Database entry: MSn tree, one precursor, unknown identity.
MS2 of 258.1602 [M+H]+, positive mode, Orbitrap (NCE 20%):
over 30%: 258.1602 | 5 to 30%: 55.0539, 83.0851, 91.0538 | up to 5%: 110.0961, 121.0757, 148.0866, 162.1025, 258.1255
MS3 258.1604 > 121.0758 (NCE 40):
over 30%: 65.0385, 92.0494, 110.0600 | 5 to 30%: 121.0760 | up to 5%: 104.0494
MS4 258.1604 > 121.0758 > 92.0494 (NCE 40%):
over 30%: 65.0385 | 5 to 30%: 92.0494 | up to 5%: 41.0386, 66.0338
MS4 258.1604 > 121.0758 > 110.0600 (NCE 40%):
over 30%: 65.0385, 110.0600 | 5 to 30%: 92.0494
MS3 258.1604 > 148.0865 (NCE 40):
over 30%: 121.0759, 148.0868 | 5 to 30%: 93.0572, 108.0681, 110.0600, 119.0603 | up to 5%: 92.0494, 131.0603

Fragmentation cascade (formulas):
C15H20N3O+ -(C7H10O)-> C8H10N3+
Question: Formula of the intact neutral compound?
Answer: C15H19N3O
Question: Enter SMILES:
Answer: Cc1cccn2c(NC(=O)C(C)C3CCC3)cnc12
